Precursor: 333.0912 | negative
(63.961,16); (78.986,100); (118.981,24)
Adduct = [M-H]-
Formula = C16H18N2O4S
Fragments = 78.986 CH3O2S-; 63.961 O2S-
Smiles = CS(=O)(=O)Cc1nc(C(=O)NCC2(c3ccccc3)CC2)co1
Instrument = Bruker timsTOF Pro 2
Collision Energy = 60 eV
Ccs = 190.3
